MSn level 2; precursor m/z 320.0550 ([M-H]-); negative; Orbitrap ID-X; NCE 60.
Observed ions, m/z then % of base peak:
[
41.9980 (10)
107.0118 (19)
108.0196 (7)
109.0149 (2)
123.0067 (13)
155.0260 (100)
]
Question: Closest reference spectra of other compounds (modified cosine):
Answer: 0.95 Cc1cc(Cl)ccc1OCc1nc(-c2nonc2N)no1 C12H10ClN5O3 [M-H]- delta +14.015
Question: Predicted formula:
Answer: C13H12ClN5O3
Question: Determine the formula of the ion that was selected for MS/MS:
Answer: C13H11ClN5O3-
Question: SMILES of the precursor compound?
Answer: Cc1cc(OCc2nc(-c3nonc3N)no2)cc(C)c1Cl
